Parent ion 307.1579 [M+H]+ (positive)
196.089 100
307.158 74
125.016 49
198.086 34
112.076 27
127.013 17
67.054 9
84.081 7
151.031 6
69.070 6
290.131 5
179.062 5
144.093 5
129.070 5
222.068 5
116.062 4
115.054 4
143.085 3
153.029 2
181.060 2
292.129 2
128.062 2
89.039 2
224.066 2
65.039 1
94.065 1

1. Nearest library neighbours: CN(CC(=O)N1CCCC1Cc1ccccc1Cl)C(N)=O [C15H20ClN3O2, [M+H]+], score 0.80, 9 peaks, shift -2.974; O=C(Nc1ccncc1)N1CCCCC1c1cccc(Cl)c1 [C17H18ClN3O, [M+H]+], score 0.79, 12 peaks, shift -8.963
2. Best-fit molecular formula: C17H23ClN2O
3. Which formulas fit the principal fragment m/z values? 290.131 C17H21ClNO+, 196.089 C11H15ClN+, 151.031 C9H8Cl+, 125.016 C7H6Cl+, 112.076 C6H10NO+, 84.081 C5H10N+, 69.070 C5H9+, 67.054 C5H7+
4. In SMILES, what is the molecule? NC1CCC(C(=O)N2CCCC2Cc2ccccc2Cl)C1
5. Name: 3-{2-[(2-chlorophenyl)methyl]pyrrolidine-1-carbonyl}cyclopentan-1-amine
6. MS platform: Bruker timsTOF Pro 2
7. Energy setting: stepped 20/40/60 eV
8. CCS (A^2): 167.3
